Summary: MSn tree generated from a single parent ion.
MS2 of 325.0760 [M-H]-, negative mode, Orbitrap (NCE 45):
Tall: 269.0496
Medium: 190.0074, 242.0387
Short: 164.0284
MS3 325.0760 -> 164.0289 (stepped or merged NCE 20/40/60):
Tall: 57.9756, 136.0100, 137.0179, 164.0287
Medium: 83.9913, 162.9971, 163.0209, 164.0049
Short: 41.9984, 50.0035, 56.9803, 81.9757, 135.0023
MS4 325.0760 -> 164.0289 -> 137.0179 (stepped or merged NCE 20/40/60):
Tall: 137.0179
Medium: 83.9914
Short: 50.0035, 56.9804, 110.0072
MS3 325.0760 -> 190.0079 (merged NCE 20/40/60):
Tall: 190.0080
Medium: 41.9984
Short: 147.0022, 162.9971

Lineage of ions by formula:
C16H13N4O2S- -(C9H7NO2)-> C7H6N3S- -(CHN)-> C6H5N2S-
C16H13N4O2S- -(C8H9NO)-> C8H4N3OS-
Molecular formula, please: C16H14N4O2S. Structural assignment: c1cncc(C(=O)Nc2ccc3nc(NC(=O)CC)sc3c2)c1.
